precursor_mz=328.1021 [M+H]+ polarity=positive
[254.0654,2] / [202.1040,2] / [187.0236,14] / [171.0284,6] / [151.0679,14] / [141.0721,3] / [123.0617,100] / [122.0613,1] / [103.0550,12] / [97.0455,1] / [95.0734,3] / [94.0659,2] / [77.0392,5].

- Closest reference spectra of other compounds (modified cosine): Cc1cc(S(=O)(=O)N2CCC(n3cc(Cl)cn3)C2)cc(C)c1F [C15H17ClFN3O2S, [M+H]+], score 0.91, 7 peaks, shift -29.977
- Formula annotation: C15H18FNO4S
- 2D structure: Cc1cc(S(=O)(=O)N2C3CCC2C(C(=O)O)C3)cc(C)c1F
- Library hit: 7-(4-fluoro-3,5-dimethylbenzenesulfonyl)-7-azabicyclo[2.2.1]heptane-2-carboxylic acid
- Instrument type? Bruker timsTOF Pro 2
- CE: 40 eV
- Collision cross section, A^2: 168.2
